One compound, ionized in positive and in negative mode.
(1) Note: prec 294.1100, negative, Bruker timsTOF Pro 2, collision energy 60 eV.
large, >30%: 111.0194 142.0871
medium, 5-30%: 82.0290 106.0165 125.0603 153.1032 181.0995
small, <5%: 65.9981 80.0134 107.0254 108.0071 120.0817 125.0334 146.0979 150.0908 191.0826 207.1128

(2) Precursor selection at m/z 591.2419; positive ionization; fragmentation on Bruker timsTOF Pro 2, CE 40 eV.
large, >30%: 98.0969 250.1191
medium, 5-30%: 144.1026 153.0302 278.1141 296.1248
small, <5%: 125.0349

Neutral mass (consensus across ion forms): 295.1173 from 294.1100 as [M-H]-, 295.1173 from 591.2419 as [2M+H]+
1. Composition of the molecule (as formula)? C13H17N3O5
2. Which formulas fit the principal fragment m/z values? from the [M-H]- precursor, 142.0871 C7H12NO2-, 125.0603 C7H9O2-, 111.0194 C4H3N2O2-, 82.0290 C4H4NO-, 80.0134 C4H2NO-
3. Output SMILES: O=C(Cn1ccc(=O)[nH]c1=O)NC1(C(=O)O)CCCCC1
